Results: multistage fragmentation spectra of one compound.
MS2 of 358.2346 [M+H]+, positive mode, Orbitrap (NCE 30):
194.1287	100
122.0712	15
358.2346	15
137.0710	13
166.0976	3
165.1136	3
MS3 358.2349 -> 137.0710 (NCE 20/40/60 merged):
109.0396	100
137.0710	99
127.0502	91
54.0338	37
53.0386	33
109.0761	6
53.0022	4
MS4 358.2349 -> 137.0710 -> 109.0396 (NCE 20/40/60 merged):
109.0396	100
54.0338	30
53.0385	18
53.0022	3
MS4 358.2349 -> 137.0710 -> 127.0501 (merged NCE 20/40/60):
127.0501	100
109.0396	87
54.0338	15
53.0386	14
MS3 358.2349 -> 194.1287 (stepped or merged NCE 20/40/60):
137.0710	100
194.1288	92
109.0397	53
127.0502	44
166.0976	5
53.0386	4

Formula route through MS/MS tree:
C18H28N7O+ -(C11H19N5)-> C7H9N2O+ -(C2H4)-> C5H5N2O+
C18H28N7O+ -(C8H12N4)-> C10H16N3O+
FORMULA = C18H27N7O
SMILES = CCn1nc(C)cc1C(=O)NCCCN1CCN(c2ncccn2)CC1
